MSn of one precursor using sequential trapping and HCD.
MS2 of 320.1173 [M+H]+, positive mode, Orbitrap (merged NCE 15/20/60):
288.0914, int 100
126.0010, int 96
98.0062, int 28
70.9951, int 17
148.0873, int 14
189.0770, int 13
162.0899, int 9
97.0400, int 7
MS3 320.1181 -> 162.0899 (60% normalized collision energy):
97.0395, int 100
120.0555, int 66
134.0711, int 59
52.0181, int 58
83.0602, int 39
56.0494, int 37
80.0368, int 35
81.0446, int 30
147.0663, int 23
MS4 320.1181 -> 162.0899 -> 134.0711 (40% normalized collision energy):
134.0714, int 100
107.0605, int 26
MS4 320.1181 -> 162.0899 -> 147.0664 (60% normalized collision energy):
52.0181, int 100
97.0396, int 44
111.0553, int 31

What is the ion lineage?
C14H18N5O2S+ -(C6H8NO2S)-> C8H10N4+ -(CH2N)-> C7H8N3+
C14H18N5O2S+ -(C6H8NO2S)-> C8H10N4+ -(CH3)-> C7H7N4+
Q: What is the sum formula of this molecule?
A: C14H17N5O2S
Q: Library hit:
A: 2-{4-[4-(methoxymethyl)-1,3-thiazole-5-carbonyl]piperazin-1-yl}pyrazine
Q: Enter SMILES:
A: COCc1ncsc1C(=O)N1CCN(c2cnccn2)CC1
